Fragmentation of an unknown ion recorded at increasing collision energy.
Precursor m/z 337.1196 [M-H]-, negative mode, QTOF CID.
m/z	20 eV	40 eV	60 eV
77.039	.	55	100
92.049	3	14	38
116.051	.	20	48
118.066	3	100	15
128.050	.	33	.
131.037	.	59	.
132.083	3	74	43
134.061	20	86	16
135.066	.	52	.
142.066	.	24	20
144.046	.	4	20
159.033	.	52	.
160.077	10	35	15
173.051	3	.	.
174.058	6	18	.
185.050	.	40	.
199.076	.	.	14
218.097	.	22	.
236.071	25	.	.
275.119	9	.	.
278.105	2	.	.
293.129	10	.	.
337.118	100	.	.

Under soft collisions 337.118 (C19H17N2O4-) leads; under hard collisions 77.039 (C6H5-) leads.
Formula	C19H18N2O4
Smiles	c1(C(=O)N(C)C2CCN(c3ccccc3)C2=O)cccc(C(=O)O)c1
